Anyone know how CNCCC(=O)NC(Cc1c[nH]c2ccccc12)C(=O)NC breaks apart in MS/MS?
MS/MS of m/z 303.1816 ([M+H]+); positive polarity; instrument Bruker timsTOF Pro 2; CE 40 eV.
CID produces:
TALL [> 30 %]:
132.081 [C9H10N+]	144.081 [C10H10N+]	159.092 [C10H11N2+]
MEDIUM [5–30 %]:
130.065 [C9H8N+]	142.066 [C10H8N+]	169.077 [C11H9N2+]	170.060 [C11H8NO+]	187.087 [C11H11N2O+]	201.103 [C12H13N2O+]
SHORT [≤ 5 %]:
115.055 [C9H7+]	158.084 [C10H10N2+]	183.092 [C12H11N2+]
